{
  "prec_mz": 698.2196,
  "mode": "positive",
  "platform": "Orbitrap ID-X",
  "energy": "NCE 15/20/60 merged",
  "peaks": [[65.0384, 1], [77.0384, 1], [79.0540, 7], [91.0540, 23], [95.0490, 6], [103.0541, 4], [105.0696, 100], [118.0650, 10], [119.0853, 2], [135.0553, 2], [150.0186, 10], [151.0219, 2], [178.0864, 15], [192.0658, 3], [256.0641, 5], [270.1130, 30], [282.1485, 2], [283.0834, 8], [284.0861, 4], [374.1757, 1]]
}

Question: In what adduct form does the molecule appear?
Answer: [M+NH4]+
Question: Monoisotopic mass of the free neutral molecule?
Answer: 680.1862
Question: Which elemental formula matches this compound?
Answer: C34H36N2O9S2
Question: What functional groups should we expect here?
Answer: ester; methoxy; aniline nitrogen; sulfonamide; benzene ring
Question: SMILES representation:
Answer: COC(=O)CN(c1ccc(CN(c2ccc(OCc3ccc(C)cc3)c(C(=O)OC)c2)S(=O)(=O)Cc2ccccc2)cc1)S(C)(=O)=O
Question: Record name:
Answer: PTP1B-IN-2
